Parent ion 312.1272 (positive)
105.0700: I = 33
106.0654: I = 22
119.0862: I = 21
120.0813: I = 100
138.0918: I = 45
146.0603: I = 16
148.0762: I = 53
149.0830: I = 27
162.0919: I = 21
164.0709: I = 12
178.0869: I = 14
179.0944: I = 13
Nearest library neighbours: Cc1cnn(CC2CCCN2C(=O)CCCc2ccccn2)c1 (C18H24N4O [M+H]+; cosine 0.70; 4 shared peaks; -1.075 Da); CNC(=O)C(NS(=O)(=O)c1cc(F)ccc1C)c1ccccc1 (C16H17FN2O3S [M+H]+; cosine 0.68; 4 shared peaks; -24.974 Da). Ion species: [M+H]+. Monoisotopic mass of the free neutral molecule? 311.1191. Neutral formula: C15H21NO4S. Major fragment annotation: 148.0762 C9H10NO+; 138.0918 C8H12NO+; 120.0813 C8H10N+. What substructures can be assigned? amide, sulfone, alcohol, benzene ring. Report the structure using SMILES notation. c1cc(CCO)ccc1NC(=O)CS(=O)(=O)C1CCCC1. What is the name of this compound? 2-(cyclopentanesulfonyl)-N-[4-(2-hydroxyethyl)phenyl]acetamide. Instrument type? Bruker timsTOF Pro 2. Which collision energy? 40 eV. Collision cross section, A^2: 177.2.
